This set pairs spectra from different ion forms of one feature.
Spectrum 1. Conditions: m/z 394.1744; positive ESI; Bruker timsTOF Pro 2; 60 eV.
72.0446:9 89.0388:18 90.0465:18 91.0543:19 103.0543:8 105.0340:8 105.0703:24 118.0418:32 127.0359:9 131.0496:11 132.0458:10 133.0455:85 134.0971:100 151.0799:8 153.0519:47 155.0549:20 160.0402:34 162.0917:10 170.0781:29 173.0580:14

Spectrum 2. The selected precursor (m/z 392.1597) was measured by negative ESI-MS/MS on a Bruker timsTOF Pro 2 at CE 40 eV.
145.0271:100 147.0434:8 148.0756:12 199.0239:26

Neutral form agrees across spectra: 393.1671 from 394.1744 as [M+H]+, 393.1670 from 392.1597 as [M-H]-.
formula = C20H22F3N3O2
fragments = from the [M-H]- precursor, 148.0756 C9H10NO-, 147.0434 C7H6F3-, 145.0271 C7H4F3-
smiles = C(C)(NC(=O)NCc1ccc(C(=O)N(C)C)cc1)c1ccc(C(F)(F)F)cc1
